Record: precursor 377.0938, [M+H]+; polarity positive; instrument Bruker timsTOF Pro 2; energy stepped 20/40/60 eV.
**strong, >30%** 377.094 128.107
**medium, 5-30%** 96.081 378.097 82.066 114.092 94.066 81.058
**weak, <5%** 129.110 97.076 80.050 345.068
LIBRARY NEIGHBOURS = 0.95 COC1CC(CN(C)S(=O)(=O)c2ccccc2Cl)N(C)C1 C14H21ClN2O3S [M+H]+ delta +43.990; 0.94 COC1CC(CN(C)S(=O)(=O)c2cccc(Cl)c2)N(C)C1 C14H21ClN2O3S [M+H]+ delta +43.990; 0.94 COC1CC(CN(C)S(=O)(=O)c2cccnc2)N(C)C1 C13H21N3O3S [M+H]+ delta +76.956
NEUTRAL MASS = 376.0860
FORMULA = C15H21ClN2O5S
SMILES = COC1CC(CN(C)S(=O)(=O)c2ccc(C(=O)O)cc2Cl)N(C)C1
